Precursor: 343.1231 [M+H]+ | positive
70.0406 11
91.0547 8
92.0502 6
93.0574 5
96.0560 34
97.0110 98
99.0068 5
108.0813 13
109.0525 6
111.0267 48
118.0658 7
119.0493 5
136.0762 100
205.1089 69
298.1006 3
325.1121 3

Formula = C17H18N4O2S
Fragments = 205.1089 C10H13N4O+; 136.0762 C8H10NO+; 111.0267 C6H7S+; 108.0813 C7H10N+; 97.0110 C5H5S+; 96.0560 C4H6N3+; 91.0547 C7H7+; 70.0406 C2H4N3+
Smiles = O=C(CCc1ccsc1)Nc1cccc(OCCn2cncn2)c1
Instrument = Bruker timsTOF Pro 2
Collision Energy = 40 eV
Ccs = 171.1
